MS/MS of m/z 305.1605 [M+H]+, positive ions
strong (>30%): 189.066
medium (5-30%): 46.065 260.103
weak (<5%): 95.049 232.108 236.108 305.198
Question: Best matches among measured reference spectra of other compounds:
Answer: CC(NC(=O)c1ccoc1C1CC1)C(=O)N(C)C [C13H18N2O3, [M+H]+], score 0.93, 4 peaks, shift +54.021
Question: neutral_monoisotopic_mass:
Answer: 304.1535
Question: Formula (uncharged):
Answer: C15H20N4O3
Question: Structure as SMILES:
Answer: C(=O)(C(C)NC(=O)c1ccc(N2CCNC2=O)cc1)N(C)C
Question: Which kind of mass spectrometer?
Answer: Orbitrap ID-X
Question: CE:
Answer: NCE 20%
